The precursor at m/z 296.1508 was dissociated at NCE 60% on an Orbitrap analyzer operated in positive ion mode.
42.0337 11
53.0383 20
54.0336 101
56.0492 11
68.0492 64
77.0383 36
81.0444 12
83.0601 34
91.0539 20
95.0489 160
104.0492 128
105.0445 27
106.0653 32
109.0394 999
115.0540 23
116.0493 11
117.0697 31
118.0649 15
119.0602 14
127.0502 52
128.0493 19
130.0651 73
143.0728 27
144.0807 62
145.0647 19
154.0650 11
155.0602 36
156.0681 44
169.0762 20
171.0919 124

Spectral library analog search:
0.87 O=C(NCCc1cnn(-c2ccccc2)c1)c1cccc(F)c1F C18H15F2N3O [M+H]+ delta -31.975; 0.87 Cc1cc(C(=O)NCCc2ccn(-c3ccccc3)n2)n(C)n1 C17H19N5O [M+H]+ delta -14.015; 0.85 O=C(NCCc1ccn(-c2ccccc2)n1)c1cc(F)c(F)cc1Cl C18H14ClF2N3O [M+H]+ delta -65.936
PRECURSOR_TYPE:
[M+H]+
Determine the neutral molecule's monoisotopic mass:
295.1433
Deduce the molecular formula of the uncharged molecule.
C16H17N5O
Fragmentation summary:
171.0919 C11H11N2+; 156.0681 C10H8N2+; 155.0602 C10H7N2+; 109.0394 C5H5N2O+; 54.0336 C3H4N+
What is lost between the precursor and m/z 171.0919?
C5H7N3O
Any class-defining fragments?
77.0383 = phenyl
What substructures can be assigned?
amide, benzene ring, pyrazole
Proposed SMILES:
Cn1nccc1C(=O)NCCc1cnn(-c2ccccc2)c1
